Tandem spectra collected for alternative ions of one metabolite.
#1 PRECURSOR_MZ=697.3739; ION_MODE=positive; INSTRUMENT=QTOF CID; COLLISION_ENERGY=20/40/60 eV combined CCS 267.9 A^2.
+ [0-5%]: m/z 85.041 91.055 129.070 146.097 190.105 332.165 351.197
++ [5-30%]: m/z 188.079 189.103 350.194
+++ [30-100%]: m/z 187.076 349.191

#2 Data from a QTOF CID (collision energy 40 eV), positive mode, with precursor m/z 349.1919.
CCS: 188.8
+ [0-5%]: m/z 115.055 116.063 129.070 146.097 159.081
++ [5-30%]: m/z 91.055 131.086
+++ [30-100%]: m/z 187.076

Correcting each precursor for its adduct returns 348.1833 from 697.3739 as [2M+H]+; 348.1846 from 349.1919 as [M+H]+.
{"formula": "C22H24N2O2", "fragments": "from the [2M+H]+ precursor, 349.191 C22H25N2O2+, 332.165 C22H22NO2+, 189.103 C11H13N2O+, 187.076 C12H11O2+, 146.097 C10H12N+", "smiles": "Cc1ccc(C)c2c(C)c(C(=O)N3CC(N)C(c4ccccc4)C3)oc12"}
